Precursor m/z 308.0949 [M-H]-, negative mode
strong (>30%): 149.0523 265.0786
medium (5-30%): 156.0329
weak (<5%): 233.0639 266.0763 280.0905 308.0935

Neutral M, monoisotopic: 309.1026
Best-fit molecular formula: C16H12FN5O
Q: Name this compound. 2-{[1-(2-fluoro-5-methylphenyl)-1H-1,2,3,4-tetrazol-5-yl]methoxy}benzonitrile
Proposed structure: Cc1ccc(F)c(-n2nnnc2COc2ccccc2C#N)c1
Which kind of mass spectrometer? Bruker timsTOF Pro 2
Collision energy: 20 eV
Collision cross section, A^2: 159.7
